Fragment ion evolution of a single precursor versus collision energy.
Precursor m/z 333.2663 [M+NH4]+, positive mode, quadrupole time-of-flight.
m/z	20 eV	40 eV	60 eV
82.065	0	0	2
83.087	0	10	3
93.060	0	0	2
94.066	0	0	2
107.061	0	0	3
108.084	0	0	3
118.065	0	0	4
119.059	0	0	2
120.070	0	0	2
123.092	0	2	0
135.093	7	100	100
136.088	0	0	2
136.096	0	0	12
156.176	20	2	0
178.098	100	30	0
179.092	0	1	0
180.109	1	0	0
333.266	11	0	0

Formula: C19H29N3O
Smiles: CC(=O)N1CCN(Cc2ccc(NC(C)CC3CC3)cc2)CC1
